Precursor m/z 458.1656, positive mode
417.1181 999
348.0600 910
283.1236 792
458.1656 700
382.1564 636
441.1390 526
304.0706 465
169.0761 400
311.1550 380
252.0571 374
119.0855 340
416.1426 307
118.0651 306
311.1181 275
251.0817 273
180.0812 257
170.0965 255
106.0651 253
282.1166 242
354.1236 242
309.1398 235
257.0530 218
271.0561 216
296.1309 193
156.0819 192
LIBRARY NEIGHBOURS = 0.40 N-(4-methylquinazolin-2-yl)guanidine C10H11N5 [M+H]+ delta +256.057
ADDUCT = [M+H]+
FORMULA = C25H23N5O2S
FRAGMENTS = 441.1390 C25H21N4O2S+; 382.1564 C24H20N3O2+; 311.1550 C22H19N2+; 283.1236 C20H15N2+; 169.0761 C11H9N2+
NAME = bisindolylmaleimide IX
SMILES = Cn1cc(C2=C(c3cn(CCCSC(=N)N)c4ccccc34)C(=O)NC2=O)c2ccccc21
INSTRUMENT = Orbitrap ID-X, MSn scans merged into one pseudo-MS2
COLLISION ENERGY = NCE 20/30/40/60 merged
